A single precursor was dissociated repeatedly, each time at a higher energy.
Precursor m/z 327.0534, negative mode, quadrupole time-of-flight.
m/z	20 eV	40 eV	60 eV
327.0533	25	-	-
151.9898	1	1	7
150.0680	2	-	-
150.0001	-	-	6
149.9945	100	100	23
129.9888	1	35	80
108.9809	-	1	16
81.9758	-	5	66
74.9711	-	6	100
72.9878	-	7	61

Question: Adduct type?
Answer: [M-H]-
Question: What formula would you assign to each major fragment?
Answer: 149.9945 C3H2F2N3S-
Question: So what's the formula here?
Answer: C13H11F3N4OS
Question: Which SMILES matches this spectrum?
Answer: O=C(Nc1nnc(C(F)F)s1)NC1CC1c1ccc(F)cc1
